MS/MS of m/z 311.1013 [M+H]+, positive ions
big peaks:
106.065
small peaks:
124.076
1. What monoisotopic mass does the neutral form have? 310.0929
2. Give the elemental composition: C15H13F3N2O2
3. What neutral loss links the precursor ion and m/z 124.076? C8H4F3NO
4. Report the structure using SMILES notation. O=C(Nc1cccc(C(F)(F)F)c1)OCCc1ccccn1
5. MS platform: Orbitrap ID-X
6. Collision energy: NCE 30
